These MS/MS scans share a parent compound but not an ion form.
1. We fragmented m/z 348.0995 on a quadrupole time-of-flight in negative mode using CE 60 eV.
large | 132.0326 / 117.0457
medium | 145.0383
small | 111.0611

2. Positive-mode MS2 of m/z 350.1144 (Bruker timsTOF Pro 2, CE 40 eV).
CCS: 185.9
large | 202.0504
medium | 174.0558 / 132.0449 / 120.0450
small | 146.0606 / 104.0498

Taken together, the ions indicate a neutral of 349.1068 from 348.0995 as [M-H]-, 349.1071 from 350.1144 as [M+H]+.
FORMULA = C19H15N3O4
FRAGMENTS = from the [M-H]- precursor, 132.0326 C7H4N2O-, 117.0457 C7H5N2-
SMILES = c1cc(N2C(=O)CCC2=O)ccc1C(=O)N1CC(=O)Nc2ccccc21
